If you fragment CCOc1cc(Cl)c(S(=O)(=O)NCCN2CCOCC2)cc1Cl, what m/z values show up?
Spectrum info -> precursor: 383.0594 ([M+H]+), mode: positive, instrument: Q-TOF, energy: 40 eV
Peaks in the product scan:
mid (5 to 30%): 70.0652; 84.0807; 100.0759; 176.9515; 188.9876; 252.9493. high (over 30%): 114.0918.
